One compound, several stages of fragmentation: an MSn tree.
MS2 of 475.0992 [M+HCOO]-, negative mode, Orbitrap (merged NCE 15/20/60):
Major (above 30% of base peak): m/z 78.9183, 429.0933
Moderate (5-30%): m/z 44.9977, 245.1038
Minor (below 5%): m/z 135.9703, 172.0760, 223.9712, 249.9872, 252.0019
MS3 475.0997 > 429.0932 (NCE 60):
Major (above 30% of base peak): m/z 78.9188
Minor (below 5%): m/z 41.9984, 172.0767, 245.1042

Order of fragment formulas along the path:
C21H24BrN4O4- -(CH2O2)-> C20H22BrN4O2-
Question: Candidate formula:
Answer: C20H23BrN4O2
Question: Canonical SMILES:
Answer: O=C(NCc1cnc2n1CCCC2)C1CCCN1C(=O)c1ccc(Br)cc1
